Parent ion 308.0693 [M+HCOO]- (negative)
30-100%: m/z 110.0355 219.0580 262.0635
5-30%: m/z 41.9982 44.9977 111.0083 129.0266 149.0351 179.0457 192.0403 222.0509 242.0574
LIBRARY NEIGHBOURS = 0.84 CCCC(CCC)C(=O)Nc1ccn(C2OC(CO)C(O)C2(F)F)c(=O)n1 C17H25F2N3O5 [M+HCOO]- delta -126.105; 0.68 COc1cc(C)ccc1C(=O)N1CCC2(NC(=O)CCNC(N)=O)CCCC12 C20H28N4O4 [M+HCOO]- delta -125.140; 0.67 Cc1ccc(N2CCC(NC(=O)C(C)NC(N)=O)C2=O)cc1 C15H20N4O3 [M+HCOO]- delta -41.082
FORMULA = C9H11F2N3O4
PRECURSOR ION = C10H12F2N3O6-
FRAGMENTS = 262.0635 C9H10F2N3O4-; 219.0580 C8H9F2N2O3-; 110.0355 C4H4N3O-
DIAGNOSTIC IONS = 41.9982 = cyanate
CLASS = Nucleosides, nucleotides, and analogues > Pyrimidine nucleosides > Pyrimidine 2-deoxyribonucleosides
SMILES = c1cc(N)nc(=O)n1C1OC(CO)C(O)C1(F)F
NAME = gemcitabine
MAIN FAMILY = Trichocomaceae
INSTRUMENT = Orbitrap ID-X
COLLISION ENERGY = NCE 20
